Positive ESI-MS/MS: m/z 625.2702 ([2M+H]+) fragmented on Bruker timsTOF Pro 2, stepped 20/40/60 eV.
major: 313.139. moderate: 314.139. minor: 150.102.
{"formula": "C13H15F3N6", "fragments": "150.102 C8H12N3+", "smiles": "CCc1nnc2n1CC(Nc1nccc(C(F)(F)F)n1)CC2"}
